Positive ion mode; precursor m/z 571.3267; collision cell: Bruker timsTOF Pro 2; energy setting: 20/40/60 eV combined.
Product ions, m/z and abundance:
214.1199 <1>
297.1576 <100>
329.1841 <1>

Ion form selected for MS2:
[2M+Na]+
Determine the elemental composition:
C16H22N2O2
Ring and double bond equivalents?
7
What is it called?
3-cyclopropyl-1-(oxolan-3-yl)-1-(2-phenylethyl)urea
Top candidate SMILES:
O=C(NC1CC1)N(CCc1ccccc1)C1CCOC1
